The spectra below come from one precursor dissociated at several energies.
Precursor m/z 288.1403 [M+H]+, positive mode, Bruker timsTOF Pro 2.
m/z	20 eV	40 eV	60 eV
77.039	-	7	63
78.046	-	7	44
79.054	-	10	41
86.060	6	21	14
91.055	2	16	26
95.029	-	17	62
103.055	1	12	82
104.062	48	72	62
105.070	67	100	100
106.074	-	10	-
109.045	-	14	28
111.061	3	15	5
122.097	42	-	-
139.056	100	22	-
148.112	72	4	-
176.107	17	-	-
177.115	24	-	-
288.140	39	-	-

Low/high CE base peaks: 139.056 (C8H8FO+) / 105.070 (C8H9+).
Question: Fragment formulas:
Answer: 177.115 C11H15NO+; 176.107 C11H14NO+; 148.112 C10H14N+; 139.056 C8H8FO+; 122.097 C8H12N+; 111.061 C7H8F+; 109.045 C7H6F+; 105.070 C8H9+
Question: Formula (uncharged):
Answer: C17H18FNO2
Question: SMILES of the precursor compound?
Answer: CC(Oc1ccc(F)cc1)C(=O)NCCc1ccccc1
